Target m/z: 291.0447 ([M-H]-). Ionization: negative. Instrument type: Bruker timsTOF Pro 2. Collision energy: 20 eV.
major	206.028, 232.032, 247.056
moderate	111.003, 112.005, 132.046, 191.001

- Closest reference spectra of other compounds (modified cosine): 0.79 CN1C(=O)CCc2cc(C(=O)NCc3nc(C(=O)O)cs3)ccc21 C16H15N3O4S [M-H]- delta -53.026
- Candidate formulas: C13H12N2O4S (+0.7 ppm), C11H14F2N2OS2 (+1.4 ppm), C11H17O5PS (-5.0 ppm); 64 CHNOPSFCl formulas within 10 ppm
- Provide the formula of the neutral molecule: C13H12N2O4S
- 2D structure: c1ccc(OC)cc1C(=O)NCc1nc(C(=O)O)cs1
